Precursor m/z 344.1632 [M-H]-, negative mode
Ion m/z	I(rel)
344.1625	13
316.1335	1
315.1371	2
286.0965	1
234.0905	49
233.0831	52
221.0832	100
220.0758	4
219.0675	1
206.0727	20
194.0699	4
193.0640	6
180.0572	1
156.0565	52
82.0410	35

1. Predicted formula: C19H19N7
2. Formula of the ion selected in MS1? C19H18N7-
3. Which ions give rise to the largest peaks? 234.0905 C14H10N4-, 233.0831 C14H9N4-, 221.0832 C13H9N4-
4. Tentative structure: CCn1cnnc1CCNc1cc(C)c(C#N)c2nc3ccccc3n12
5. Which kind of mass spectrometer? Bruker timsTOF Pro 2
6. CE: 40 eV
7. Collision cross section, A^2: 183.3
